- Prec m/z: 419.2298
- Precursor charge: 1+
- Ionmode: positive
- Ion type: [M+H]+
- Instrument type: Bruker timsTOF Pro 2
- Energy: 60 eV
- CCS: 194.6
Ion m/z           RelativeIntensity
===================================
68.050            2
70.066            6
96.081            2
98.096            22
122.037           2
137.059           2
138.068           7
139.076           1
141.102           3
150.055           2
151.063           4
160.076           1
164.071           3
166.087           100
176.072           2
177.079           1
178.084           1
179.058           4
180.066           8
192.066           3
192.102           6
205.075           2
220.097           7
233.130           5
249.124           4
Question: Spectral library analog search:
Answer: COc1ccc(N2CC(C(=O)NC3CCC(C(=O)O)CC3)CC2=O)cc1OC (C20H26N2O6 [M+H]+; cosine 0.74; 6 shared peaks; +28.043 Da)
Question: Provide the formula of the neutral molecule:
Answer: C21H30N4O5
Question: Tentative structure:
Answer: CCN1CCC1CNC(=O)C(=O)N(C)C1CCN(c2cc(OC)cc(OC)c2)C1=O
Question: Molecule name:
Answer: N'-[1-(3,5-dimethoxyphenyl)-2-oxopyrrolidin-3-yl]-N-[(1-ethylazetidin-2-yl)methyl]-N'-methylethanediamide
